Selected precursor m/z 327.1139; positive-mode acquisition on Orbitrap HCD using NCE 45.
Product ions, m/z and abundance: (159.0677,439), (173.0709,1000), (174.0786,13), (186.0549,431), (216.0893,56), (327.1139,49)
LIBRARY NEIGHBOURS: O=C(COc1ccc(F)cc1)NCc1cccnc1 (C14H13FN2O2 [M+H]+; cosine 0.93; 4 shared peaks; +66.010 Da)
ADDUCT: [M+H]+
FORMULA: C18H15FN2O3
SMILES: O=C(COc1ccc(F)cc1)NCc1ccnc(-c2ccco2)c1
